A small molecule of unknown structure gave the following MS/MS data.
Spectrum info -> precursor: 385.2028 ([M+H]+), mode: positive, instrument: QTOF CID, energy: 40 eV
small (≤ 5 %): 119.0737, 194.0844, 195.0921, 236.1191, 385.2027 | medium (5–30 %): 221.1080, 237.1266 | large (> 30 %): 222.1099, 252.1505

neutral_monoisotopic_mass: 384.1950
What's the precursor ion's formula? C24H25N4O+
Dominant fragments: 252.1505 C16H18N3+, 221.1080 C15H13N2+
Annotation, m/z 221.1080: C15H13N2+
Q: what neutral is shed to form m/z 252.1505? C8H7NO
What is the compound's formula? C24H24N4O
Rings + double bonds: 15
Substructures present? urea, benzene ring, imidazole
Molecular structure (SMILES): CC(c1ccc(-n2cnc3ccccc32)cc1)N(C)C(=O)NCc1ccccc1
